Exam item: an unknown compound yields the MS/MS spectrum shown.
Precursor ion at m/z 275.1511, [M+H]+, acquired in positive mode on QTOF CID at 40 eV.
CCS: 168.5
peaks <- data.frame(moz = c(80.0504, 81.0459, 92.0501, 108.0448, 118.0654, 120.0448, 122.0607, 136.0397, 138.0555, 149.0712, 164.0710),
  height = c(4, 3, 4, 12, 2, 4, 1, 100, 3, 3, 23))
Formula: C14H18N4O2. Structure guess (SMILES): CCOc1nc(C)ccc1C(=O)N(C)Cc1c[nH]cn1.
